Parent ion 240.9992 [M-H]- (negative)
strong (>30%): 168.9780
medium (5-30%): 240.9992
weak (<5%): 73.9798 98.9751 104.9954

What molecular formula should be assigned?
C7H6ClF3N2O2
Parent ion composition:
C7H5ClF3N2O2-
What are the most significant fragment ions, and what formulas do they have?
168.9780 C4HClF3N2-
Structure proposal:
O=C(O)CCn1cc(Cl)c(C(F)(F)F)n1
MS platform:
Orbitrap ID-X
Collision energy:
NCE 15/20/60 merged
